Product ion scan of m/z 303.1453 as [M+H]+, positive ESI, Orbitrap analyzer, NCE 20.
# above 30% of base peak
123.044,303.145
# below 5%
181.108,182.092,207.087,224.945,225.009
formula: C15H18N4O3
smiles: Cc1cc(C(=O)Nc2nn(C)c3c2CC(C)C(=O)N3)c(C)o1
